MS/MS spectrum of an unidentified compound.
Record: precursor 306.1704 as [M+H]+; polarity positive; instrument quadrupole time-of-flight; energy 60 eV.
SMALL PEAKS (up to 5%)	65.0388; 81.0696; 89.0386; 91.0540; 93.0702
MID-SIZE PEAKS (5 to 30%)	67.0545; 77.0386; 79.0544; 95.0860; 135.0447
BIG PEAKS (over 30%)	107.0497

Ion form [M+H]+; neutral M computed as 306.1704 - 1.0073 = 305.1631.
Entry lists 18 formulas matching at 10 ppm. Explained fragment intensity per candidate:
C10H23N7O2S -0.9 ppm, 99%
C17H23NO4 +1.4 ppm, 100%
C18H19N5 -3.0 ppm, 90%
C10H20FN7O3 +6.4 ppm, 99%
C17H24ClN3 -9.0 ppm, 90%
The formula C17H23NO4 best accounts for the observed fragments, at +1.4 ppm and RDBE 7.
Annotated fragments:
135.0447 C8H7O2+, loss of C9H17NO2
107.0497 C7H7O+, loss of C10H17NO3
95.0860 C7H11+, loss of C10H13NO4
79.0544 C6H7+, loss of C11H17NO4
77.0386 C6H5+, loss of C11H19NO4; phenyl
Taken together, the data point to COC(C(=O)NCc1ccc(C(=O)O)cc1)C1CCCCC1 (C17H23NO4).
